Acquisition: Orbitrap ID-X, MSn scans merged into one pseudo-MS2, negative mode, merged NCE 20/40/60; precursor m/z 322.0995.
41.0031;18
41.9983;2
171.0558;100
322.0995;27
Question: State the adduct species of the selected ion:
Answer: [M-H]-
Question: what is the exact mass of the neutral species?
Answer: 323.1070
Question: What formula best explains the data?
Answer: C18H14FN3O2
Question: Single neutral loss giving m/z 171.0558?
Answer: C8H6FNO
Question: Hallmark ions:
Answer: 41.9983 = cyanate
Question: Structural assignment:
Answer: c1ccccc1-c1ncc(C(=O)NCc2ccc(F)cc2)c(=O)[nH]1
